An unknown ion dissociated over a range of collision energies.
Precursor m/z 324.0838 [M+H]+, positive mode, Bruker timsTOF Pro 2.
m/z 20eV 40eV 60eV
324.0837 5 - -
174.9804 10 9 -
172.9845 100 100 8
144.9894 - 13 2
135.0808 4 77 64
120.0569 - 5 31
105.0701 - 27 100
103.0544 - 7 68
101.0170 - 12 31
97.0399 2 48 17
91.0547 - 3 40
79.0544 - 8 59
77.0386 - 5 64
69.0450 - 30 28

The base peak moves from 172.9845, C5H5N2OS2+, at the lowest energy to 105.0701, C8H9+, at the highest.
- What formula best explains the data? C14H17N3O2S2
- Molecule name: N-[2-(4-methoxyphenyl)ethyl]-2-[(5-methyl-1,3,4-thiadiazol-2-yl)sulfanyl]acetamide
- Suggested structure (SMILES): C(=O)(CSc1nnc(C)s1)NCCc1ccc(OC)cc1
